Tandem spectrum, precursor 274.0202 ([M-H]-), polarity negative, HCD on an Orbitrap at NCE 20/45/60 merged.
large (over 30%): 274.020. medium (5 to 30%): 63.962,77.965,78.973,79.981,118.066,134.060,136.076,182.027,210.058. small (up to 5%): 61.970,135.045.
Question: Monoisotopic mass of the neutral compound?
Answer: 275.0286
Question: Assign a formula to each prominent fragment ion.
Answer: 210.058 C10H12NO2S-; 182.027 C8H8NO2S-; 79.981 H2NO2S-; 78.973 HNO2S-; 77.965 NO2S-; 63.962 O2S-; 61.970 NOS-
Question: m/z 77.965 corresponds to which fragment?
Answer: NO2S-
Question: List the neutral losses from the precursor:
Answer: O2S (sulfur dioxide) to 210.058
Question: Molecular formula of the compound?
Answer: C10H13NO4S2
Question: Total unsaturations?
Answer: 5
Question: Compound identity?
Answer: meticrane
Question: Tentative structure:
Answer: Cc1cc2c(cc1S(N)(=O)=O)S(=O)(=O)CCC2
